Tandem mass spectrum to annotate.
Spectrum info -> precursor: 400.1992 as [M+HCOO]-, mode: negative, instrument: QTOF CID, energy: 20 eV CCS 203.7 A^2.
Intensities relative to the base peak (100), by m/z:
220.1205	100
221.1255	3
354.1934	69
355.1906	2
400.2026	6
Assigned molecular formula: C19H25N5O2
Structure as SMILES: N(C(=O)NC1CCCN(c2ncccn2)C1)C(CO)Cc1ccccc1
